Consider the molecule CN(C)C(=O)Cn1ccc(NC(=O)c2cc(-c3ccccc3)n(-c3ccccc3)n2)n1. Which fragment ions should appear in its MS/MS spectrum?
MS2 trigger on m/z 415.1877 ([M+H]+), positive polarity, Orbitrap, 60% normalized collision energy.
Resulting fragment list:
265.0971: 1000
247.0869: 79
219.0919: 228
218.0840: 153
192.0807: 139
165.0699: 204
141.0447: 54
116.0494: 273
